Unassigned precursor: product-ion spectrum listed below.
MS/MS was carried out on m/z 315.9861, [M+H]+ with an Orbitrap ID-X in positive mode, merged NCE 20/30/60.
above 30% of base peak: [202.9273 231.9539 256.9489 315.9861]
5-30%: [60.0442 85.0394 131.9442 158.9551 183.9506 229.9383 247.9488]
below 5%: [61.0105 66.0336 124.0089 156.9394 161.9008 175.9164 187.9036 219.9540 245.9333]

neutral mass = 314.9789
fragments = 231.9539 C6H7BrN3S+; 202.9273 C5H4BrN2S+; 85.0394 C3H5N2O+
formula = C9H10BrN5OS
rdbe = 7
smiles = CSc1ncc(Br)c(NCc2nnc(C)o2)n1
